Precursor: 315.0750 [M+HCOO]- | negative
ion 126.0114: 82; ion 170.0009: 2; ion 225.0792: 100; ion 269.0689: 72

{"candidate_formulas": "C12H15ClN2O3 (-1.2 ppm), C7H16Cl2N6O (+2.0 ppm), C7H12F2N4O5 (-2.9 ppm); 13 CHNOPSFCl formulas within 5 ppm", "formula": "C12H15ClN2O3", "name": "5-[(tert-butylcarbamoyl)amino]-2-chlorobenzoic acid", "smiles": "CC(C)(C)NC(=O)Nc1ccc(Cl)c(C(=O)O)c1", "instrument": "Orbitrap ID-X, MSn scans merged into one pseudo-MS2", "collision_energy": "NCE 15/20/40/60 merged"}
